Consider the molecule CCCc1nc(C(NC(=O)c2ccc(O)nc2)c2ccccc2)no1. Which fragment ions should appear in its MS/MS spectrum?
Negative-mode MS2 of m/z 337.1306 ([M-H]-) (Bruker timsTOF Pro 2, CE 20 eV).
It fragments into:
strong (>30%): 111.057 [C5H7N2O-] 225.067 [C13H9N2O2-]
medium (5-30%): 216.113 [C12H14N3O-] 337.132 [C18H17N4O3-]
weak (<5%): 94.031 [C5H4NO-] 267.089 [C14H11N4O2-]
Collision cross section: 194.8
